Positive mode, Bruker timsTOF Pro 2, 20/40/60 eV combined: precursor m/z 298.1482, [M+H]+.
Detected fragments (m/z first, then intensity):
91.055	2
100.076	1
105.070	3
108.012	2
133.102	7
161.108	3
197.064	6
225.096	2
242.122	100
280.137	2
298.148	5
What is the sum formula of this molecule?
C15H23NO3S
Give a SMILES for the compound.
CCC(=O)NCCS(=O)(=O)c1ccc(C(C)(C)C)cc1
